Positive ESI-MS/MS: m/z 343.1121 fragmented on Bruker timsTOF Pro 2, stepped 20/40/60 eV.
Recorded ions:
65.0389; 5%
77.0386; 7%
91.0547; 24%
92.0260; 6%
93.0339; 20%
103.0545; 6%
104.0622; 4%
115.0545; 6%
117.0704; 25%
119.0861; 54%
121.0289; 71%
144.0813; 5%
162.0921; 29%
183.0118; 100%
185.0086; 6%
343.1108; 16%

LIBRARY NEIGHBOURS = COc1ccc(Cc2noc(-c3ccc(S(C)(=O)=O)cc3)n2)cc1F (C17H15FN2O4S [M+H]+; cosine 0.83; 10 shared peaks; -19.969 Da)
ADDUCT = [M+H]+
FORMULA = C18H18N2O3S
DIAGNOSTIC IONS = 91.0547 = benzyl/tropylium, 77.0386 = phenyl
RDBE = 11
SMILES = CCc1ccccc1Cc1noc(-c2ccc(S(C)(=O)=O)cc2)n1
